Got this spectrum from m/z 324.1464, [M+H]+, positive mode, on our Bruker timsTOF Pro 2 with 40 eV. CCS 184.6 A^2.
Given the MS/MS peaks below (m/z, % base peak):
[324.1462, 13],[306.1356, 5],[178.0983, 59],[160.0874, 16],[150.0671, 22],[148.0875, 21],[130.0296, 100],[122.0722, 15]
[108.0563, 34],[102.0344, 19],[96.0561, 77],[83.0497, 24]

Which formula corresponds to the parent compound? C17H17N5O2. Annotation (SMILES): N#Cc1ccc(C(=O)NC2CCOCC2Nc2ccncn2)cc1. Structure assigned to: 4-cyano-N-[(3S,4S)-3-[(pyrimidin-4-yl)amino]oxan-4-yl]benzamide.
